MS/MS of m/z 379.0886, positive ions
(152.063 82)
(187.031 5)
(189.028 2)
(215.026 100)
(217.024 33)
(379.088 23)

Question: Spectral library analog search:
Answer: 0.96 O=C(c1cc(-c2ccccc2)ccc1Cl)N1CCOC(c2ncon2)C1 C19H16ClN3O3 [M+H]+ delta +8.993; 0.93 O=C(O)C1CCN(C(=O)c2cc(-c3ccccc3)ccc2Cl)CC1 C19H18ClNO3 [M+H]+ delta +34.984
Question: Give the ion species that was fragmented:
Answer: [M+H]+
Question: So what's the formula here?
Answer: C18H19ClN2O3S
Question: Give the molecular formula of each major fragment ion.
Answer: 215.026 C13H8ClO+, 187.031 C12H8Cl+, 152.063 C12H8+
Question: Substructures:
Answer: amide; sulfonamide; benzene ring; pyrrolidine; aryl chloride
Question: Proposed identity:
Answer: N-(1-{4-chloro-[1,1'-biphenyl]-3-carbonyl}pyrrolidin-3-yl)methanesulfonamide
Question: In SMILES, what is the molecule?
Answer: CS(=O)(=O)NC1CCN(C(=O)c2cc(-c3ccccc3)ccc2Cl)C1
Question: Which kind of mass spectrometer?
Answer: Bruker timsTOF Pro 2
Question: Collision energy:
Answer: stepped 20/40/60 eV
Question: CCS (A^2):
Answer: 185.2
